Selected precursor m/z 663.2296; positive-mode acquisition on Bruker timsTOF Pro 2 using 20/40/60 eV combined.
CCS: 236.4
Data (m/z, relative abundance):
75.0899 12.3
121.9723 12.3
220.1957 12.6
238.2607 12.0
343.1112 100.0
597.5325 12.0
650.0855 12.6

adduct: [2M+Na]+
neutral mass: 320.1195
formula: C16H20N2O3S
rdbe: 8
smiles: CCOC(=O)c1csc(C2CCN(Cc3ccco3)CC2)n1
